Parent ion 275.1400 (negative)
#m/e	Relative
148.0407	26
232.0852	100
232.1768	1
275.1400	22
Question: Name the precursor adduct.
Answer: [M-H]-
Question: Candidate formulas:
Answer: C15H20N2O3 (-0.4 ppm), C8H20N8OS (-2.9 ppm), C10H20F4N2O2 (+4.3 ppm), C8H17FN8O2 (+5.2 ppm), C13H25O4P (-6.4 ppm); 14 CHNOPSFCl formulas within 10 ppm
Question: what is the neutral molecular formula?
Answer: C15H20N2O3
Question: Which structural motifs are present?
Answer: amide; lactam; benzene ring
Question: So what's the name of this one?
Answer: N-[3-methyl-4-(propan-2-yloxy)phenyl]-5-oxopyrrolidine-2-carboxamide
Question: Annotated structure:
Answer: Cc1cc(NC(=O)C2CCC(=O)N2)ccc1OC(C)C
Question: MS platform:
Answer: Bruker timsTOF Pro 2
Question: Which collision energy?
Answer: 20 eV
Question: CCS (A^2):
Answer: 174.9
